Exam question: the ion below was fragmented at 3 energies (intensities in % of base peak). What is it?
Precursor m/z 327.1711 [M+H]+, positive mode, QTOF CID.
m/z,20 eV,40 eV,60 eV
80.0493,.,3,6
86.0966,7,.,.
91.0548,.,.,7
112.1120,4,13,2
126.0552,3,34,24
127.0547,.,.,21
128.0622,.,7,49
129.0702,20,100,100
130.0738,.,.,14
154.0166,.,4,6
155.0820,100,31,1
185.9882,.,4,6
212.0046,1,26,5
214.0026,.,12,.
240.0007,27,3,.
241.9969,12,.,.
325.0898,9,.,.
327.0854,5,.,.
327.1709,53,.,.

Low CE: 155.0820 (C7H11N2O2+) most intense. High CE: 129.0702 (C10H9+) most intense.
FRAGMENTS: 155.0820 C7H11N2O2+; 129.0702 C10H9+; 128.0622 C10H8+; 127.0547 C10H7+; 126.0552 C6H8NO2+; 112.1120 C7H14N+
FORMULA: C19H22N2O3
SMILES: O=C(CC1CCc2ccccc2C1)N1CC(c2cc(CO)on2)C1
